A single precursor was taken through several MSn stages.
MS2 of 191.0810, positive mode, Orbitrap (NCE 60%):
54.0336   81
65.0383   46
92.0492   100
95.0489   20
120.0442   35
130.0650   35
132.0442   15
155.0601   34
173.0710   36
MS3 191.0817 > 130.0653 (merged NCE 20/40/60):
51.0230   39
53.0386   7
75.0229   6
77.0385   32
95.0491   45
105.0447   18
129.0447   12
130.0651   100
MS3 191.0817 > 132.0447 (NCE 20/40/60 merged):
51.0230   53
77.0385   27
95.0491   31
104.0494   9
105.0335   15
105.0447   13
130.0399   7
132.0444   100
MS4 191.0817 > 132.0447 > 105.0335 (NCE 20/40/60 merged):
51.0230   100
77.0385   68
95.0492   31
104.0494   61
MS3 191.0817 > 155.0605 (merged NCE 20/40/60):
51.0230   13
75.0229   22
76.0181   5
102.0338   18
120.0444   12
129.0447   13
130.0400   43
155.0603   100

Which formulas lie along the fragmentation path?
C10H11N2O2+ -(CH3NO2)-> C9H8N+
C10H11N2O2+ -(C2H5NO)-> C8H6NO+ -(CHN)-> C7H5O+
C10H11N2O2+ -(H4O2)-> C10H7N2+
Fragmented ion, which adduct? [M+H]+. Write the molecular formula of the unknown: C10H10N2O2. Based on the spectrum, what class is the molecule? Diazanaphthalenes / Benzodiazines. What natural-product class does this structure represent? Alkaloids; Anthranilic acid alkaloids; Quinazoline alkaloids. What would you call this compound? Chrysogine. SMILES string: [nH]1c(C(C)O)nc(=O)c2ccccc12.
